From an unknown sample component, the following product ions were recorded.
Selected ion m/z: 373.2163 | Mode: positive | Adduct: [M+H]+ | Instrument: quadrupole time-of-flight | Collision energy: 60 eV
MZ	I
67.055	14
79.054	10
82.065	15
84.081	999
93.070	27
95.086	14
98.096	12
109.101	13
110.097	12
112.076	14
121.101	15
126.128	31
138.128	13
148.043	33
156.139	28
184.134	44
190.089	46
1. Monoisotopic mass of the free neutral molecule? 372.2083
2. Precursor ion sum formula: C18H33N2O4S+
3. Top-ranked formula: C18H32N2O4S
4. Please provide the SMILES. CCCS(=O)(=O)N1CCCCC1C(=O)N1CCCC2(CCOCC2)C1
